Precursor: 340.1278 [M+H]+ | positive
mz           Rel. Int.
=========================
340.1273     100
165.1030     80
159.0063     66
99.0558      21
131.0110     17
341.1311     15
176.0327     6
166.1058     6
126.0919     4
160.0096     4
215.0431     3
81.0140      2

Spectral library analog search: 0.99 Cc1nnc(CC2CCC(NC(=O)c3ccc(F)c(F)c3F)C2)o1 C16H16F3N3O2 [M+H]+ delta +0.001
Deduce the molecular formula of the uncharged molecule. C16H16F3N3O2
What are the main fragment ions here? 159.0063 C7H2F3O+, 131.0110 C6H2F3+, 99.0558 C4H7N2O+
Proposed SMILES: Cc1nnc(CC2CCC(NC(=O)c3cc(F)c(F)cc3F)C2)o1
Instrument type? Bruker timsTOF Pro 2
Energy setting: 20/40/60 eV combined
CCS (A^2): 172.7
